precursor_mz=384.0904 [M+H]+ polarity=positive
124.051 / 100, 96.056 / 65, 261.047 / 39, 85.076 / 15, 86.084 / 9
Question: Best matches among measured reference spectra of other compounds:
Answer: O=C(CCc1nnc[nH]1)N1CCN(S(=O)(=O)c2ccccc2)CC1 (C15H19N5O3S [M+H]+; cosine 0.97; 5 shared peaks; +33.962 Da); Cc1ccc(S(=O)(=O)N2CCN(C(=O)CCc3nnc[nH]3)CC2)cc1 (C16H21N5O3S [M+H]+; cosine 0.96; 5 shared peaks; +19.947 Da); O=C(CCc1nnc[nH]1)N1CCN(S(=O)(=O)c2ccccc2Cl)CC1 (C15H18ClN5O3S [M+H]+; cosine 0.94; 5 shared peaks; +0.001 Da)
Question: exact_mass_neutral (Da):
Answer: 383.0819
Question: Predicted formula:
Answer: C15H18ClN5O3S
Question: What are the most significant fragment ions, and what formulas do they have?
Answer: 261.047 C10H14ClN2O2S+, 124.051 C5H6N3O+, 96.056 C4H6N3+, 86.084 C4H10N2+, 85.076 C4H9N2+
Question: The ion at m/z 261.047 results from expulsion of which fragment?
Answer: C5H5N3O
Question: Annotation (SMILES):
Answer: O=C(CCc1nnc[nH]1)N1CCN(S(=O)(=O)c2ccc(Cl)cc2)CC1
Question: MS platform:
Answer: Bruker timsTOF Pro 2
Question: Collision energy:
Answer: 40 eV
Question: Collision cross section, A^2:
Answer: 183.1
